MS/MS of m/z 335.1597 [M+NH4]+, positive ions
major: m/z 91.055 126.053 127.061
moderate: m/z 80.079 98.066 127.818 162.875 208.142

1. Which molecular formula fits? C17H19NO5
2. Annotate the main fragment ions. 127.061 C6H9NO2+, 126.053 C6H8NO2+, 91.055 C7H7+
3. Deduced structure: COc1ccc2c(c1)C=C(C(=O)N1CCC(C(=O)O)CC1)CO2
4. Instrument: Bruker timsTOF Pro 2
5. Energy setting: 40 eV
6. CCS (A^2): 174.9
